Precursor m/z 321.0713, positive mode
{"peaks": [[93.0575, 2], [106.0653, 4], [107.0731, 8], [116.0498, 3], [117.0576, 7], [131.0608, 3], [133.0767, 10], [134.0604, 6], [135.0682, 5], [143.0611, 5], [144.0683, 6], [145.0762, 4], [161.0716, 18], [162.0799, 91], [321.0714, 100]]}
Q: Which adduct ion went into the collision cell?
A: [M+H]+
Q: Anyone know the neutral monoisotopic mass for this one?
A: 320.0631
Q: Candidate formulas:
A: C15H13FN2O3S (+2.9 ppm), C13H15F3N2S2 (+3.6 ppm), C10H17ClF3N2O2P (-8.8 ppm); 92 CHNOPSFCl formulas within 10 ppm
Q: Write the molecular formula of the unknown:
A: C15H13FN2O3S
Q: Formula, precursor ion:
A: C15H14FN2O3S+
Q: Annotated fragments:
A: 145.0762 C9H9N2+; 144.0683 C9H8N2+; 135.0682 C8H9NO+; 134.0604 C8H8NO+; 117.0576 C8H7N+; 107.0731 C7H9N+; 106.0653 C7H8N+
Q: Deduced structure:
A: O=C1CCc2cc(NS(=O)(=O)c3ccccc3F)ccc2N1
Q: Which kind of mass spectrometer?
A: Bruker timsTOF Pro 2
Q: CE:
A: stepped 20/40/60 eV
Q: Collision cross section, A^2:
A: 177.9
